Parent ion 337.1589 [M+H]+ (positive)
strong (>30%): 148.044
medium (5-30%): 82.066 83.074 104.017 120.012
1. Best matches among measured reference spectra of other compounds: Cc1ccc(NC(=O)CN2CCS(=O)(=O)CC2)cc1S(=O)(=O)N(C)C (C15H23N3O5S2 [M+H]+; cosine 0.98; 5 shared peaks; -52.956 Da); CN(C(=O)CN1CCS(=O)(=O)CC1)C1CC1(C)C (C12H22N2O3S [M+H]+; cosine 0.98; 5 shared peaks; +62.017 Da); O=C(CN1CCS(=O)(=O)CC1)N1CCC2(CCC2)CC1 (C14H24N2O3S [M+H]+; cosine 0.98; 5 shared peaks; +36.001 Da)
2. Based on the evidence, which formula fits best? C17H24N2O3S
3. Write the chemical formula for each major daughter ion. 148.044 C5H10NO2S+, 120.012 C3H6NO2S+, 82.066 C5H8N+
4. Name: 4-[2-oxo-2-(4-phenylpiperidin-1-yl)ethyl]-1lambda6-thiomorpholine-1,1-dione
5. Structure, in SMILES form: O=C(CN1CCS(=O)(=O)CC1)N1CCC(c2ccccc2)CC1
6. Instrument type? Bruker timsTOF Pro 2
7. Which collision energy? 60 eV
8. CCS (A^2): 189.2
